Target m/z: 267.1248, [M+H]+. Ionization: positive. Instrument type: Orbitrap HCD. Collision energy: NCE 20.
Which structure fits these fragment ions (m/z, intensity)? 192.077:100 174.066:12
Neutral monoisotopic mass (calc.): 266.1168. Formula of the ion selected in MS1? C15H15N4O+. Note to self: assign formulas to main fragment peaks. 174.066 C9H8N3O+. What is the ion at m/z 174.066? C9H8N3O+. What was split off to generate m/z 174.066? C6H7N. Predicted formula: C15H14N4O. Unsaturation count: 11. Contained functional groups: amide, benzene ring, pyrazole, pyrimidine. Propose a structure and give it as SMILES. Cc1cc(C)n2ncc(C(=O)Nc3ccccc3)c2n1.
